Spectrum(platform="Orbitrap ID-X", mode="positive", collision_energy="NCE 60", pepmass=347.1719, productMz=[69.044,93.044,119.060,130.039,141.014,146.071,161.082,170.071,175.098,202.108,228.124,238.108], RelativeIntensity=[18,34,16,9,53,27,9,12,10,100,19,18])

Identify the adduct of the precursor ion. [M+H]+
Neutral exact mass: 346.1654
Ion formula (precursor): C18H19N8+
Formula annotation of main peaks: 228.124 C12H14N5+; 202.108 C10H12N5+; 175.098 C9H11N4+; 170.071 C10H8N3+; 146.071 C8H8N3+; 119.060 C7H7N2+; 93.044 C5H5N2+; 69.044 C3H5N2+
Give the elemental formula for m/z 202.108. C10H12N5+
What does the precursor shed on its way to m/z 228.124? C6H5N3
Molecular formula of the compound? C18H18N8
Degrees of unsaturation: 14
What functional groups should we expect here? aniline nitrogen; nitrile; pyridine; piperazine; pyrazole; pyrimidine
Structure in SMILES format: Cc1nc(N2CCN(c3cnccc3C#N)CC2)cc(-n2cccn2)n1
What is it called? 3-{4-[2-methyl-6-(1H-pyrazol-1-yl)pyrimidin-4-yl]piperazin-1-yl}pyridine-4-carbonitrile
